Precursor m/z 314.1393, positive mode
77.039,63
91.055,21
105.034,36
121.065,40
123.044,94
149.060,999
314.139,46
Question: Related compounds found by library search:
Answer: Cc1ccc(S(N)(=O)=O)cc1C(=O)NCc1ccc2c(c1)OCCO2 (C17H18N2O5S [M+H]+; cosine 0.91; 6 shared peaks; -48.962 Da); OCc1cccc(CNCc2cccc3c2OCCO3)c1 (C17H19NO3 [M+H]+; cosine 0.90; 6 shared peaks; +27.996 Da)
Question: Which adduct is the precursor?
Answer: [M+H]+
Question: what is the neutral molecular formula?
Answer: C18H19NO4
Question: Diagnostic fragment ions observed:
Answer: 105.034 = benzoyl, 91.055 = benzyl/tropylium, 77.039 = phenyl
Question: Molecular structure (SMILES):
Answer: CN(Cc1ccc2c(c1)OCCO2)Cc1ccccc1C(=O)O
Question: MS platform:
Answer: Bruker timsTOF Pro 2
Question: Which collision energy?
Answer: stepped 20/40/60 eV
Question: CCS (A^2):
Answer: 172.6
